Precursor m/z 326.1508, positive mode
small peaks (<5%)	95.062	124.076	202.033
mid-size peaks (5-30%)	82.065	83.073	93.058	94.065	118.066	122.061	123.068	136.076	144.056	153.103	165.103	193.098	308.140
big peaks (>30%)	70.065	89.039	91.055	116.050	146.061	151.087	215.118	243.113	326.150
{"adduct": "[M+H]+", "formula": "C18H19N3O3", "fragments": "243.113 C14H15N2O2+; 215.118 C13H15N2O+; 146.061 C9H8NO+; 116.050 C8H6N+; 89.039 C7H5+", "smiles": "Cc1cc(C2CCCN2C(=O)COc2ccc(CC#N)cc2)no1", "name": "2-(4-{2-[2-(5-methyl-1,2-oxazol-3-yl)pyrrolidin-1-yl]-2-oxoethoxy}phenyl)acetonitrile", "instrument": "Bruker timsTOF Pro 2", "collision_energy": "stepped 20/40/60 eV", "ccs": "169.3"}
